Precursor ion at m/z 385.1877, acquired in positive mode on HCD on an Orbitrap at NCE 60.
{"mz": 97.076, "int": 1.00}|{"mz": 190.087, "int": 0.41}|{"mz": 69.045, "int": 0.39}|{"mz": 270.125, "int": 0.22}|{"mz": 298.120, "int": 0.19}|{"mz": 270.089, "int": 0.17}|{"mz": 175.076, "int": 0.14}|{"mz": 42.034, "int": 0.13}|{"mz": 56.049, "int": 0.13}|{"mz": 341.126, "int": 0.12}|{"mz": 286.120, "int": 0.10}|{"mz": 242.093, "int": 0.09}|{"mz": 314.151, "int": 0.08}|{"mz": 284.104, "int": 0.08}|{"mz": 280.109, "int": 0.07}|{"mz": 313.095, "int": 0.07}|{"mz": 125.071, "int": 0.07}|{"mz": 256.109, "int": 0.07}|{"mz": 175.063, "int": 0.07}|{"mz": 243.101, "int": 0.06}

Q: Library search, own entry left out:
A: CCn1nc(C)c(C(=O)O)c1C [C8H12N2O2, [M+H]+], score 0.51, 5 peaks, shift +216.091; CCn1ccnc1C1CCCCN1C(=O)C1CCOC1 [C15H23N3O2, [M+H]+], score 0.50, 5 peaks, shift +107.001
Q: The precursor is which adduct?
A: [M+H]+
Q: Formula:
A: C20H24N4O4
Q: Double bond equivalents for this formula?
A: 11
Q: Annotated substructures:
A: methoxy; benzene ring; imidazole; pyrimidine
Q: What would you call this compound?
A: Istradefylline
Q: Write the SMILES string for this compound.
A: CCn1c(=O)c2c(nc(C=Cc3ccc(OC)c(OC)c3)n2C)n(CC)c1=O
